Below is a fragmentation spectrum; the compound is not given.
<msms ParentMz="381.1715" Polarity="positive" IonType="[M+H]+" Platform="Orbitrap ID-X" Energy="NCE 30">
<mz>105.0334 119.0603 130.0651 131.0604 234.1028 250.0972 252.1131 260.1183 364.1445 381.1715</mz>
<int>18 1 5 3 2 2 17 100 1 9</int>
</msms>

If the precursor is [M+H]+, then M = 381.1715 - 1.0073 = 380.1642 Da.
Formula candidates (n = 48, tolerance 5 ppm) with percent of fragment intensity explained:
C11H19F3N10O2 -0.6 ppm, 100%
C24H20N4O +1.3 ppm, 100%
C21H21FN4O2 -1.7 ppm, 99%
C14H18F2N10O +2.4 ppm, 100%
Parsimony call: C24H20N4O (+1.3 ppm, RDBE 17) beats C11H19F3N10O2, which covers the fragments equally but needs more heteroatom kinds.
Main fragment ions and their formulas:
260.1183 C17H14N3+, loss of C7H7NO
252.1131 C15H14N3O+, loss of C9H7N
131.0604 C8H7N2+, loss of C16H14N2O
130.0651 C9H8N+, loss of C15H13N3O; indolylmethyl (quinolinium)
105.0334 C7H5O+, loss of C17H16N4; benzoyl
The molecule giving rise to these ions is c12ccccc1[nH]cc2CC(NC(=O)c1ccccc1)c1nc2ccccc2[nH]1 (C24H20N4O).
